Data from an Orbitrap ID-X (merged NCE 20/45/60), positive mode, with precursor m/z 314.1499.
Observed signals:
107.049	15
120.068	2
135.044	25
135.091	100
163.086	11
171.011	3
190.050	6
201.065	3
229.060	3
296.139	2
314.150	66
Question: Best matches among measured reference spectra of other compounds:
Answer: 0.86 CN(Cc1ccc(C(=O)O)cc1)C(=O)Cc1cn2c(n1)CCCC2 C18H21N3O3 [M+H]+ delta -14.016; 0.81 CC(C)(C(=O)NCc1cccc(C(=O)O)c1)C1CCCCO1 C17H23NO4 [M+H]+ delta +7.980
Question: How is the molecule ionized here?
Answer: [M+H]+
Question: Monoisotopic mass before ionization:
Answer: 313.1426
Question: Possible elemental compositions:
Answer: C17H19N3O3 (-0.1 ppm), C13H23F3NO2P (+2.5 ppm), C12H20ClN7O (+2.7 ppm), C12H19F4N3O2 (+4.1 ppm); 17 CHNOPSFCl formulas within 5 ppm
Question: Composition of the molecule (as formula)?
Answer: C17H19N3O3
Question: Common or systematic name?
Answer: 4-[(2-{5H,6H,7H,8H-imidazo[1,2-a]pyridin-2-yl}acetamido)methyl]benzoic acid
Question: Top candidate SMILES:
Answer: O=C(Cc1cn2c(n1)CCCC2)NCc1ccc(C(=O)O)cc1
